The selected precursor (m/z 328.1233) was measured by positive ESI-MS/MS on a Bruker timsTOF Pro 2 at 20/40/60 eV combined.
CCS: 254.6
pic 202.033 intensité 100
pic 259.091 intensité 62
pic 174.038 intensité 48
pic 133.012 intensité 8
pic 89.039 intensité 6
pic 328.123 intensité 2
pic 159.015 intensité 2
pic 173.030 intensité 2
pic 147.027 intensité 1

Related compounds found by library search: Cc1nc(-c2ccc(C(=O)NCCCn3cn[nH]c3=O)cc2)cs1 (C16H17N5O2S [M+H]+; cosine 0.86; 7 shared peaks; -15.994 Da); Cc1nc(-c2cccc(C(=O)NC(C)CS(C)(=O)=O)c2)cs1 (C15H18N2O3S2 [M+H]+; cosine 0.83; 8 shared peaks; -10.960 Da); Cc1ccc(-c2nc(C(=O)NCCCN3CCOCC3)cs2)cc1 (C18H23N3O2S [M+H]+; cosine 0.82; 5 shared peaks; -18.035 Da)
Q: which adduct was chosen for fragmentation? [M+H]+
Mass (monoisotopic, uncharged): 327.1154
Write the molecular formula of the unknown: C16H17N5OS
Assign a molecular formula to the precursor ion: C16H18N5OS+
Functional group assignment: amide, benzene ring, thiazole
Compound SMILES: Cc1nc(-c2ccc(C(=O)NCCCn3cncn3)cc2)cs1
